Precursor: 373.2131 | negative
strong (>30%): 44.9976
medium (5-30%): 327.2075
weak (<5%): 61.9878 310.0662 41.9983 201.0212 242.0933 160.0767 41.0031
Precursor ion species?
[M+HCOO]-
Neutral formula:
C20H28N2O2
Parent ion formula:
C21H29N2O4-
Q: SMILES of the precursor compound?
C1CCCC(NC(=O)C2CC(=O)N(Cc3ccc(C)cc3)C2)CC1
MS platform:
Orbitrap ID-X, MSn scans merged into one pseudo-MS2
CE:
stepped or merged NCE 15/20/40/60
